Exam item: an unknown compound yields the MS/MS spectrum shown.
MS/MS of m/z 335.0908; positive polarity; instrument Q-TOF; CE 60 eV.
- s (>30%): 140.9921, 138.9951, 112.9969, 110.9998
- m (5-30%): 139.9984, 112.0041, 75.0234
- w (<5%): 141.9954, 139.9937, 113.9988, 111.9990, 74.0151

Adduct [M+H]+ -> M = 335.0908 - 1.0073 = 334.0835 Da
Taking C15H15ClN4O3 from the 98 candidates at 10 ppm (+0.8 ppm error, RDBE 10).
Main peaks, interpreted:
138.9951 C7H4ClO+, loss of C8H12N4O2
110.9998 C6H4Cl+, loss of C9H12N4O3
75.0234 C6H3+, loss of C9H13ClN4O3
74.0151 C6H2+, loss of C9H14ClN4O3
We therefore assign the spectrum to O=C(O)c1cn(C2CCCN(C(=O)c3ccccc3Cl)C2)nn1, a compound of formula C15H15ClN4O3.
